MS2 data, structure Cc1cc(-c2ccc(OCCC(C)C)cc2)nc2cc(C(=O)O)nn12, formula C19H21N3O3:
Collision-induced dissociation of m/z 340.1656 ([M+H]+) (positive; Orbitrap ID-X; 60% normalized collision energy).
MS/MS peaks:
Peak m/z  Relative  Annotation
81.045  239
119.049  136  C8H7O+
158.060  129
197.071  161
199.086  92
224.082  214  C13H10N3O+
226.097  999  C13H12N3O+
270.087  263  C14H12N3O3+
